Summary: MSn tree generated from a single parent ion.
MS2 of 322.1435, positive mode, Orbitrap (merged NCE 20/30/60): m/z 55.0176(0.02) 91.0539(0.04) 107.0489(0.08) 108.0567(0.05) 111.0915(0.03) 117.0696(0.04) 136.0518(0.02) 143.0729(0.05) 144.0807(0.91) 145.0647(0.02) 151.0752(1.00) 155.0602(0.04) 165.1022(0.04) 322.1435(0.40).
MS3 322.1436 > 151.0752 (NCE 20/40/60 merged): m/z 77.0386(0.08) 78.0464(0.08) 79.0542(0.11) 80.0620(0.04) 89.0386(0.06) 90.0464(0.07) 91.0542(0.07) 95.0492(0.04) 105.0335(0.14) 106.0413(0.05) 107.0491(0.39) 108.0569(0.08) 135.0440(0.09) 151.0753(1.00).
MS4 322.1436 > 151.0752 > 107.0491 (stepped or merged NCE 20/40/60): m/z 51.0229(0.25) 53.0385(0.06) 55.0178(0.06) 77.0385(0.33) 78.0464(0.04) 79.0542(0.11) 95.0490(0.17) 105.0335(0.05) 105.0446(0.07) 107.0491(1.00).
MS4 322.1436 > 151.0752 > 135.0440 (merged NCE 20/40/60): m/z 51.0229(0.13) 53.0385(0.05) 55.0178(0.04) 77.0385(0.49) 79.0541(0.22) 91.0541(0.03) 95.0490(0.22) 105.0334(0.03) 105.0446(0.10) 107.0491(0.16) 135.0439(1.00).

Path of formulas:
C20H20NO3+ -(C11H9NO)-> C9H11O2+ -(C2H4O)-> C7H7O+
C20H20NO3+ -(C11H9NO)-> C9H11O2+ -(CH4)-> C8H7O2+
ADDUCT	[M+H]+
FORMULA	C20H19NO3
SMILES	COc1ccc(CC(=O)Nc2cccc3ccccc23)cc1OC
